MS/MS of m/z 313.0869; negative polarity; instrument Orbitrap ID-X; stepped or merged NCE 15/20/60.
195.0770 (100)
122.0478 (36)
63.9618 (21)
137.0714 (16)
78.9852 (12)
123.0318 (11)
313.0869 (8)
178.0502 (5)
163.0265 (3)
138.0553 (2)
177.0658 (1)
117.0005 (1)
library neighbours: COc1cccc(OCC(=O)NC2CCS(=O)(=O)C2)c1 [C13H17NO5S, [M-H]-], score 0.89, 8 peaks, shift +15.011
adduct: [M-H]-
neutral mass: 314.0936
formula: C13H18N2O5S
precursor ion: C13H17N2O5S-
smiles: O=S1(=O)CCC(NC(=O)Cn2cc(OC)c(=O)cc2C)C1
